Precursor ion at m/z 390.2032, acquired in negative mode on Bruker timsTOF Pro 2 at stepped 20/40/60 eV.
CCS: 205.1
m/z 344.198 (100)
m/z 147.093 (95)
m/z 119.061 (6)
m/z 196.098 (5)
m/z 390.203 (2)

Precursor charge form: [M+HCOO]-
exact_mass_neutral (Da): 345.2052
Which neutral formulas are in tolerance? C9H25F2N9O3 (+0.4 ppm), C19H27N3O3 (-0.7 ppm), C12H27N9OS (-2.7 ppm), C13H29F2N3O5 (-7.3 ppm), C20H25F2N3 (+9.7 ppm); 26 CHNOPSFCl formulas within 10 ppm
Determine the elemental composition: C19H27N3O3
Annotated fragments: 344.198 C19H26N3O3-, 196.098 C10H14NO3-, 147.093 C9H11N2-, 119.061 C7H7N2-
Resolved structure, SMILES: O=C(NCC1CCC2(CCOCC2)O1)Nc1cnc2c(c1)CCCC2
